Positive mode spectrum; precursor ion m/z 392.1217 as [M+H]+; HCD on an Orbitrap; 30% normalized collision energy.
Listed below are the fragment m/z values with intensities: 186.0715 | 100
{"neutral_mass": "391.1132", "formula": "C22H15F2N3O2", "fragments": "186.0715 C12H9FN+", "smiles": "N(C(=O)c1cc(=O)[nH]c2ccc(F)cc12)C(c1cccc(F)c1)c1ccccn1"}
